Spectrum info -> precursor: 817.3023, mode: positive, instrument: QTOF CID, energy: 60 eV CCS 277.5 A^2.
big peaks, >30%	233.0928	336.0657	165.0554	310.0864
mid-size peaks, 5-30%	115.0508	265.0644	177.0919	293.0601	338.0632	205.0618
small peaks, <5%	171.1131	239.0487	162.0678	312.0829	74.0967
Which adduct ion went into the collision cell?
[2M+H]+
What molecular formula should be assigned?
C18H24N4O5S
Deduce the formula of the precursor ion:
C36H49N8O10S2+
Structure, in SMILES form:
c1(OC)cc(OC)cc(-c2nnc(SC(C)C(=O)NC(=O)NC(C)(C)C)o2)c1
Name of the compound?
3-tert-butyl-1-(2-{[5-(3,5-dimethoxyphenyl)-1,3,4-oxadiazol-2-yl]sulfanyl}propanoyl)urea
